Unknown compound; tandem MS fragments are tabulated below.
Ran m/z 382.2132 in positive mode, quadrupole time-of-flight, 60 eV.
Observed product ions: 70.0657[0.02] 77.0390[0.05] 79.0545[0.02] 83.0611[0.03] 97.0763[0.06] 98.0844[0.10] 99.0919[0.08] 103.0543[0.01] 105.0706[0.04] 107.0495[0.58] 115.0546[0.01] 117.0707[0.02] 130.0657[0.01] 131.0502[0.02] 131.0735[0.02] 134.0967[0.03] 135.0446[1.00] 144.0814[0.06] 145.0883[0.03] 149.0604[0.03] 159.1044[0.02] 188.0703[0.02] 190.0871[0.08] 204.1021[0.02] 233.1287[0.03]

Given [M+H]+, one obtains M = 382.2132 - 1.0073 = 381.2059 Da.
Searched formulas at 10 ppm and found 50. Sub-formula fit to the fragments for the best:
C15H27N9OS 0.0 ppm, 100%
C19H28FN3O4 -1.2 ppm, 100%
C22H27N3O3 +1.8 ppm, 100%
C17H28ClN7O +4.0 ppm, 100%
C16H28N7O2P +4.5 ppm, 100%
Rather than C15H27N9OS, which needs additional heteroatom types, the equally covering C22H27N3O3 is selected (+1.8 ppm, RDBE 11).
Key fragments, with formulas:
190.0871 C11H12NO2+, loss of C11H16N2O
135.0446 C8H7O2+, loss of C14H21N3O
107.0495 C7H7O+, loss of C15H21N3O2
99.0919 C5H11N2+, loss of C17H17NO3
98.0844 C5H10N2+, loss of C17H18NO3
Explained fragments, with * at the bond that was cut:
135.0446 *Cc1ccc(C(=O)O)cc1
107.0495 *C(=O)c1ccc(*)cc1
In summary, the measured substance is Cc1cccc(C)c1NC(=O)CN1CCN(Cc2ccc(C(=O)O)cc2)CC1, of composition C22H27N3O3.
